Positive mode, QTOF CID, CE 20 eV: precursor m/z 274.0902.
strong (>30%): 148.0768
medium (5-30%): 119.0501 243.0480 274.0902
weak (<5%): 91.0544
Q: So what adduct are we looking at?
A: [M+H]+
Q: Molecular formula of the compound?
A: C15H15NO2S
Q: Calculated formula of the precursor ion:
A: C15H16NO2S+
Q: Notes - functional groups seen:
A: amide; phenol; thioether; benzene ring
Q: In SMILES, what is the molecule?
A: CNC(=O)c1cccc(CSc2ccccc2O)c1
